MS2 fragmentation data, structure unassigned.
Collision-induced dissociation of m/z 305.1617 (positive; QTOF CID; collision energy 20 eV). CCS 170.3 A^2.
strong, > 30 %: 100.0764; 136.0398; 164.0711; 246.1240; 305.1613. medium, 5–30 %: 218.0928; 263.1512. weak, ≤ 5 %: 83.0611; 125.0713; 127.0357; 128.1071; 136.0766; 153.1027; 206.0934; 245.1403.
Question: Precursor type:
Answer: [M+H]+
Question: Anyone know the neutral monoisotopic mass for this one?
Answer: 304.1535
Question: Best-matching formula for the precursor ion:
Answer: C15H21N4O3+
Question: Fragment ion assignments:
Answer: 263.1512 C13H19N4O2+, 246.1240 C13H16N3O2+, 218.0928 C11H12N3O2+, 206.0934 C10H12N3O2+, 100.0764 C5H10NO+
Question: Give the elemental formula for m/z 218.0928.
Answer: C11H12N3O2+
Question: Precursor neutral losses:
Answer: C2H2O (ketene) to 263.1512
Question: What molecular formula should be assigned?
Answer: C15H20N4O3
Question: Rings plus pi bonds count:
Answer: 8
Question: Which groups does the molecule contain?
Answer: amide; pyridine
Question: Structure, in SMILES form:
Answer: CCOc1nc(C)ccc1-c1nc(C(C)(C)NC(C)=O)no1
